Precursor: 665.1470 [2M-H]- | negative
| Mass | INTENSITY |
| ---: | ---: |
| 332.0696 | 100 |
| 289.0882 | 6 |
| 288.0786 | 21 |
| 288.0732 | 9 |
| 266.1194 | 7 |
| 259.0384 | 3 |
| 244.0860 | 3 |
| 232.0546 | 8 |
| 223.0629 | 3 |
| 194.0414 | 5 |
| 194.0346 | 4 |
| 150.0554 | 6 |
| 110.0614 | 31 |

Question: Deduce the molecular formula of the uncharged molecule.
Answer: C17H16ClNO4
Question: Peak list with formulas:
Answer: 332.0696 C17H15ClNO4-, 150.0554 C8H8NO2-, 110.0614 C6H8NO-
Question: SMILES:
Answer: Cc1oc(CNC(=O)C2CC2c2cccc(Cl)c2)cc1C(=O)O
Question: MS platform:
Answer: Bruker timsTOF Pro 2
Question: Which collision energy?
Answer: 40 eV
Question: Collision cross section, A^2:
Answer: 259.8
